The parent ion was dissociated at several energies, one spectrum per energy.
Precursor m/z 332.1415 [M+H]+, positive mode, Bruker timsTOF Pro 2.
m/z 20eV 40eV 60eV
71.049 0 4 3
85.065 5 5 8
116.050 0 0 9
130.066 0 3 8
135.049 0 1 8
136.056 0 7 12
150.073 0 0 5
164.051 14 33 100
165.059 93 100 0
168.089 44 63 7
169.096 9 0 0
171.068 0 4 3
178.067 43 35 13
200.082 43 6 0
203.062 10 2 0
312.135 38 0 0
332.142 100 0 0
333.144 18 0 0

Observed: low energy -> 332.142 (C17H19FN3O3+) base peak; high energy -> 164.051 (C9H7FNO+) base peak.
1. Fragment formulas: 312.135 C17H18N3O3+, 178.067 C10H9FNO+, 168.089 C8H12N2O2+, 165.059 C9H8FNO+, 164.051 C9H7FNO+, 136.056 C8H7FN+
2. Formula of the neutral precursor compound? C17H18FN3O3
3. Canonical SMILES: Cc1cc2c(F)c(OCc3nnc(C4CCCOC4)o3)ccc2[nH]1
